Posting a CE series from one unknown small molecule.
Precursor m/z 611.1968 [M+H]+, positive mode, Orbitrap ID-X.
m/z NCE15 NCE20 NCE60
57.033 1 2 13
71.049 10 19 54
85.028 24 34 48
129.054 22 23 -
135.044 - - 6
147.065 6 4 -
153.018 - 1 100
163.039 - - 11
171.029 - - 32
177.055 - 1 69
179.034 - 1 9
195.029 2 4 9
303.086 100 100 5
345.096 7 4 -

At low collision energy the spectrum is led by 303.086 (C16H15O6+); at high energy, 153.018 (C7H5O4+) takes over.
Question: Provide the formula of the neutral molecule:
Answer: C28H34O15
Question: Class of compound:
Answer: Flavonoid glycosides
Question: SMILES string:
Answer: COc1ccc(C2CC(=O)c3c(O)cc(OC4OC(COC5OC(C)C(O)C(O)C5O)C(O)C(O)C4O)cc3O2)cc1O
Question: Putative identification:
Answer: hesperidin
Question: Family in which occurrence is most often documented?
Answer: Rutaceae
